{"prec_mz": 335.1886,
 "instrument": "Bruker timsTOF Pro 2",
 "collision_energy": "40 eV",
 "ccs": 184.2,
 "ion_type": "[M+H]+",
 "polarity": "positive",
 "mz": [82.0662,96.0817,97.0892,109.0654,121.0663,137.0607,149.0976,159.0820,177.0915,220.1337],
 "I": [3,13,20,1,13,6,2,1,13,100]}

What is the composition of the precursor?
C17H24FN4O2+
m/z 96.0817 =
C6H10N+
Which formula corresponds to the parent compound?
C17H23FN4O2
DBE:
8
Please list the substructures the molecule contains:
methoxy; tertiary amine; benzene ring; piperidine
Proposed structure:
COc1ccc(OC2CCN(Cc3ncnn3CCF)CC2)cc1
